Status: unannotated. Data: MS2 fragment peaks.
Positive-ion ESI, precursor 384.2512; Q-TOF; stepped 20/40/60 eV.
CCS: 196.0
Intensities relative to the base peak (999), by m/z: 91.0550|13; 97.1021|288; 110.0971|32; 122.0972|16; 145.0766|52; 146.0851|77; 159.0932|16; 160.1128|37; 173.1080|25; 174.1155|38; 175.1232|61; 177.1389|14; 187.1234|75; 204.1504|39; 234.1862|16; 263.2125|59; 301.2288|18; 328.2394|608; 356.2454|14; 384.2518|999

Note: [M+H]+ assumed; M = 384.2512 - 1.0073 = 383.2439 Da.
35 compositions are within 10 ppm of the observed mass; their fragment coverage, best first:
C20H29N7O +1.5 ppm, 100%
C17H30FN7O2 -1.5 ppm, 100%
C18H34N5O2P -2.8 ppm, 100%
Tied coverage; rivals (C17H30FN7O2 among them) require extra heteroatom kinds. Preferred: C20H29N7O, +1.5 ppm, RDBE 10.
Identify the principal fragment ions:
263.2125 C16H27N2O+, loss of C4H3N5
187.1234 C12H15N2+, loss of C8H15N5O
175.1232 C11H15N2+, loss of C9H15N5O
174.1155 C11H14N2+, loss of C9H16N5O
160.1128 C11H14N+, loss of C9H16N6O
146.0851 C9H10N2+, loss of C11H20N5O
145.0766 C9H9N2+, loss of C11H21N5O
110.0971 C7H12N+, loss of C13H18N6O
97.1021 C7H13+, loss of C13H17N7O
Observed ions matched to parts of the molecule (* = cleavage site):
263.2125 *N1CC2CCCC2(CNC(=O)C2(C)CCCCC2)C1
110.0971 *N1CC2CCCC2(*)C1
97.1021 *C1(C)CCCCC1
Correct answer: C1CCCCC1(C)C(=O)NCC12CCCC1CN(c1ccc3nnnn3n1)C2 with formula C20H29N7O
